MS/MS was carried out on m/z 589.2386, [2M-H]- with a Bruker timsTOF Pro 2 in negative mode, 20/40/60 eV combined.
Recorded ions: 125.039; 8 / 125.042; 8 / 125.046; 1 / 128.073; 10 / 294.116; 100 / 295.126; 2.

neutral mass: 295.1220
formula: C15H18FNO4
precursor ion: C30H35F2N2O8-
fragments: 128.073 C6H10NO2-
rdbe: 7
groups: carboxylic acid; amide; benzene ring; piperidine; aryl fluoride
smiles: Cc1ccc(F)c(OCC(=O)N2CCC(C(=O)O)CC2)c1
